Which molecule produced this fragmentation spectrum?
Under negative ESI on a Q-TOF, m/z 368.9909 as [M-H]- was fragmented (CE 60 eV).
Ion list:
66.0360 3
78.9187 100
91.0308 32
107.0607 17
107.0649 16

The [M-H]- assignment implies a neutral mass of 368.9909 + 1.0073 = 369.9982 Da.
The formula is C14H15BrN2O3S (-1.3 ppm, RDBE 8).
Fragments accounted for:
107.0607 C6H7N2-, loss of C8H7BrO3S
91.0308 C5H3N2-, loss of C9H11BrO3S
78.9187 Br-, loss of C14H14N2O3S; bromide
Proposed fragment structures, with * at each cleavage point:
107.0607 *Nc1cccc(C)n1
91.0308 *Nc1cccc(*)n1
Solution: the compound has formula C14H15BrN2O3S and SMILES COc1cc(C)c(Br)cc1S(=O)(=O)Nc1cccc(C)n1.
